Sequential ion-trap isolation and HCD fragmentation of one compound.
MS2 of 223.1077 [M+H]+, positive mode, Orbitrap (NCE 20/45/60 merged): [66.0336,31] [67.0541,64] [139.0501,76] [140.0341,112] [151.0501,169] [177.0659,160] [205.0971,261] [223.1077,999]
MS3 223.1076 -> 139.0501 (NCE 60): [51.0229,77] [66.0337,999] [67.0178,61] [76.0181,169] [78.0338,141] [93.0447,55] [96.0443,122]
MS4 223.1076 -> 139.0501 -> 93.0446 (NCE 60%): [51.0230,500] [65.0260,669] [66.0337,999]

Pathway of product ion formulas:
C11H15N2O3+ -(C5H8O)-> C6H7N2O2+ -(CH2O2)-> C5H5N2+
{"formula": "C11H14N2O3", "smiles": "O=C(O)c1ccnc(N2CCCC2CO)c1"}
